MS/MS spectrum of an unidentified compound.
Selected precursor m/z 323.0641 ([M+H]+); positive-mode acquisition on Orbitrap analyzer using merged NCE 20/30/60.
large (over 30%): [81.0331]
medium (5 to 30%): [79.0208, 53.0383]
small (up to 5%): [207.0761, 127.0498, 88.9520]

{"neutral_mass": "322.0566", "precursor_ion": "C10H16N2O8P+", "fragments": "127.0498 C5H7N2O2+, 81.0331 C5H5O+, 53.0383 C4H5+", "formula": "C10H15N2O8P", "rdbe": "5", "class": "Nucleosides, nucleotides, and analogues > Pyrimidine nucleotides", "np_class": "Carbohydrates > Nucleosides", "groups": "alcohol, phosphate, pyrimidine", "name": "5'-Thymidylic acid", "smiles": "C1C(O)C(COP(=O)(O)O)OC1n1cc(C)c(=O)[nH]c1=O", "reported_from": "Homo sapiens, Escherichia coli"}
